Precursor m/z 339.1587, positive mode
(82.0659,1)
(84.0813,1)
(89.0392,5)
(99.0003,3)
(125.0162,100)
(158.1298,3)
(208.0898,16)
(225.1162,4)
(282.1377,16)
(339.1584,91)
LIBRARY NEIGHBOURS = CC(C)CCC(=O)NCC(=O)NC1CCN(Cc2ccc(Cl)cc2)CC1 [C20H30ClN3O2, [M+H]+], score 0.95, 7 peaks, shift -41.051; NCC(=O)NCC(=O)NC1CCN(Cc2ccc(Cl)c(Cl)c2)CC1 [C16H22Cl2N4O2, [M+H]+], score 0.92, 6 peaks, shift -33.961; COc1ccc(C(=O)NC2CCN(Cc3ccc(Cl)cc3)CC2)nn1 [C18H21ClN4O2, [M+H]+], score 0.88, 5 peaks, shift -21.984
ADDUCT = [M+H]+
CANDIDATE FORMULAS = C16H23ClN4O2 (+1.4 ppm), C14H28ClN2O3P (-3.5 ppm), C14H27O7P (+5.9 ppm), C12H27N4O3PS (-8.1 ppm), C16H28ClFO2S (+9.4 ppm); 53 CHNOPSFCl formulas within 10 ppm
FORMULA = C16H23ClN4O2
RDBE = 7
GROUPS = amide; primary amine; tertiary amine; benzene ring; piperidine; aryl chloride
SMILES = C(c1ccc(Cl)cc1)N1CCC(NC(=O)CNC(=O)CN)CC1
INSTRUMENT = Bruker timsTOF Pro 2
COLLISION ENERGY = stepped 20/40/60 eV
CCS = 181.3
